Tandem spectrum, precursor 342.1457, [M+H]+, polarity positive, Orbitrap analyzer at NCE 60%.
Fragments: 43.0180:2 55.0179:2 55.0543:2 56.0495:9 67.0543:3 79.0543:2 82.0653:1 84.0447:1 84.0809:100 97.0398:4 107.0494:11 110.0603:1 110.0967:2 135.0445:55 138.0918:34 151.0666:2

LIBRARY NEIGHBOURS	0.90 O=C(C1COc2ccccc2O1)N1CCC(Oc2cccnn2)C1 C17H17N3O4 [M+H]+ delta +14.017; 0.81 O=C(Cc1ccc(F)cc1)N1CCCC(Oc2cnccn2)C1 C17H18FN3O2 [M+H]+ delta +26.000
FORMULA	C18H19N3O4
FRAGMENTS	138.0918 C8H12NO+; 135.0445 C8H7O2+; 107.0494 C7H7O+; 84.0809 C5H10N+; 56.0495 C3H6N+
SMILES	O=C(C1COc2ccccc2O1)N1CCCC(Oc2cnccn2)C1
